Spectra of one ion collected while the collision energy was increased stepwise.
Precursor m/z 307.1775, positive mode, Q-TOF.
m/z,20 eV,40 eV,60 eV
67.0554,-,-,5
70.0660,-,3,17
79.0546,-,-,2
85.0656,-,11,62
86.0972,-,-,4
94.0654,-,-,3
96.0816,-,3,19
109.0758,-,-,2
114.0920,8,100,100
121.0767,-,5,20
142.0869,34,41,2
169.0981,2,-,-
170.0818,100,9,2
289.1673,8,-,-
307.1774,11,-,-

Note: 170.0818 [C8H12NO3+] is the top peak at low CE, replaced by 114.0920 [C6H12NO+] once the energy is high.
- What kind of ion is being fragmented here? [M+H]+
- Note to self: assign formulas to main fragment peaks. 170.0818 C8H12NO3+; 142.0869 C7H12NO2+; 121.0767 C7H9N2+; 114.0920 C6H12NO+; 96.0816 C6H10N+; 85.0656 C5H9O+; 70.0660 C4H8N+
- Molecular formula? C15H22N4O3
- 2D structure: Cc1cnc(CCNC(=O)CN2CCCCC(O)C2=O)cn1
